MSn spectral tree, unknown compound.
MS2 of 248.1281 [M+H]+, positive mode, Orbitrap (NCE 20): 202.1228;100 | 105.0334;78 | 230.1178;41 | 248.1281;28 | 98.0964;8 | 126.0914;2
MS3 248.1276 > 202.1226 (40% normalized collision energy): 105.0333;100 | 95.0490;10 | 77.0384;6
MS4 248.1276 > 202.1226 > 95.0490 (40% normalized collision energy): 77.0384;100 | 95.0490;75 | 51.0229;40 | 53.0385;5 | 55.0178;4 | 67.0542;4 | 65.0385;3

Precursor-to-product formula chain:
C14H18NO3+ -(CH2O2)-> C13H16NO+ -(C7H9N)-> C6H7O+
1. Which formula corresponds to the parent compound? C14H17NO3
2. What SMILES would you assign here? c1cccc(C(=O)N2CCCC(C)(C(=O)O)C2)c1
